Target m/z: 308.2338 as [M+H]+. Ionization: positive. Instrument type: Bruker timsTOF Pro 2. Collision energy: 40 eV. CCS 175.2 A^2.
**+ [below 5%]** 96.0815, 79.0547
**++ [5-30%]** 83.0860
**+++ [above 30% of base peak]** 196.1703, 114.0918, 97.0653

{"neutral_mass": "307.2260", "fragments": "196.1703 C12H22NO+; 114.0918 C6H12NO+; 97.0653 C6H9O+", "formula": "C17H29N3O2", "smiles": "CC(C)c1noc(C(NC2CCCCC2)C2CCOCC2)n1"}
